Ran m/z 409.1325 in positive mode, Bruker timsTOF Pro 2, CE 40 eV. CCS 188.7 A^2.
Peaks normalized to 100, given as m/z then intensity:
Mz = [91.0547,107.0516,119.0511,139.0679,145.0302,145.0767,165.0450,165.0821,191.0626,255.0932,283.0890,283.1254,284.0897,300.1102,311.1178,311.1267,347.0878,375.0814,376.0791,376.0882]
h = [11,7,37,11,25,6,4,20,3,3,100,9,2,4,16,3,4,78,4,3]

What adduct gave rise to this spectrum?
[M+NH4]+
The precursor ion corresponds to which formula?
C18H22FN4O4S+
Fragment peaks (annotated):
375.0814 C18H16FN2O4S+; 283.0890 C16H15N2OS+; 165.0821 C9H10FN2+
Do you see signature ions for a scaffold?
91.0547 = benzyl/tropylium
Give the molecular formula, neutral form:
C18H18FN3O4S
What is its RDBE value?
11
Groups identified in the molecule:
amide; aniline nitrogen; sulfonamide; benzene ring; aryl fluoride
What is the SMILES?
N(C(=O)Cc1ccc(C(N)=O)cc1)c1cc(N2CCCS2(=O)=O)ccc1F
